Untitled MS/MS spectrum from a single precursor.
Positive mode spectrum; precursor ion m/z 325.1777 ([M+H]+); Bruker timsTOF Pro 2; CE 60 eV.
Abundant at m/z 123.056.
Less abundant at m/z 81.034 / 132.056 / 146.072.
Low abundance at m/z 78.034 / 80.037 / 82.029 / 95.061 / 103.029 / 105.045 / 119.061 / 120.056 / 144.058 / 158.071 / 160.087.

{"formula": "C17H20N6O", "smiles": "c1ccc(C#N)c(N2CCCN(C(=O)c3cc(C)nn3C)CC2)n1"}
